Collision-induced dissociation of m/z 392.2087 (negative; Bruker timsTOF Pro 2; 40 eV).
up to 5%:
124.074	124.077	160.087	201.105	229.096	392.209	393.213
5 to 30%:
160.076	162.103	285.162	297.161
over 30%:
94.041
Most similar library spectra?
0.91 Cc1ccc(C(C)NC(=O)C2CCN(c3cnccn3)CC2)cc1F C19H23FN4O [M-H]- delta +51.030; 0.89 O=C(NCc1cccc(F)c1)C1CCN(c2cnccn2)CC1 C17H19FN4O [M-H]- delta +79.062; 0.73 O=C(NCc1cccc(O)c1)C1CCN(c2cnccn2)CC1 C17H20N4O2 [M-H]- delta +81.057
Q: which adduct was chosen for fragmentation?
[M-H]-
Which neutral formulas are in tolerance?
C22H27N5O2 (-1.3 ppm), C25H31NOS (+8.5 ppm), C17H32F5NOS (+8.9 ppm); 45 CHNOPSFCl formulas within 10 ppm
Candidate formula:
C22H27N5O2
Index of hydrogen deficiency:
12
Write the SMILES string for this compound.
c1cc(C(C)NC(=O)C2CCN(c3cnccn3)CC2)ccc1N1CCCC1=O
